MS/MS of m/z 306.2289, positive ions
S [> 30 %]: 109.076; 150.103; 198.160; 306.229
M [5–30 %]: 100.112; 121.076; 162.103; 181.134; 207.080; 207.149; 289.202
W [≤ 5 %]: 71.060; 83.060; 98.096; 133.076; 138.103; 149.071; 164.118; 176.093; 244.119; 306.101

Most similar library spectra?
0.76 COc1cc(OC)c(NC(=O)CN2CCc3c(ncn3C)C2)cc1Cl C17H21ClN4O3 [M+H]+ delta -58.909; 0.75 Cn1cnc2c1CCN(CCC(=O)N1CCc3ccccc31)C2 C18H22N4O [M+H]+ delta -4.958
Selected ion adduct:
[M+H]+
Which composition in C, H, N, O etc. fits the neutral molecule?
C16H27N5O
Parent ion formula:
C16H28N5O+
Rings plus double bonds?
6
Which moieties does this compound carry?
amide, primary amine, tertiary amine, pyrrolidine, imidazole
Which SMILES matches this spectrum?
Cn1cncc1C1CN(CC(=O)N2CCCCCC2)CC1N
Which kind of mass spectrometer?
Orbitrap ID-X
Which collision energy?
NCE 30
